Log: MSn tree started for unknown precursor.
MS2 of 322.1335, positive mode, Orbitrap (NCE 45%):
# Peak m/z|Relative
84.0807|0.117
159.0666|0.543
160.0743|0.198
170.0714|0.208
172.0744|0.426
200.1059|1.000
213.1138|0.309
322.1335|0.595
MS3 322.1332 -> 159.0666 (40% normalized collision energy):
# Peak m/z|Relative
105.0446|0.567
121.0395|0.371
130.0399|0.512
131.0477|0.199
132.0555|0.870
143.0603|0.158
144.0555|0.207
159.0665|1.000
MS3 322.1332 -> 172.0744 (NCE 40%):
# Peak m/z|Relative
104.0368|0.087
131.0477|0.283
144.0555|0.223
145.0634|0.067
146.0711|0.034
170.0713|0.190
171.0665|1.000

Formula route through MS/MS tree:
C14H20N5O2S+ -(C6H13NO2S)-> C8H7N4+
C14H20N5O2S+ -(C5H12NO2S)-> C9H8N4+
ADDUCT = [M+H]+
FORMULA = C14H19N5O2S
SMILES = CN(C1CCCN(c2ncnc3cnccc23)C1)S(C)(=O)=O
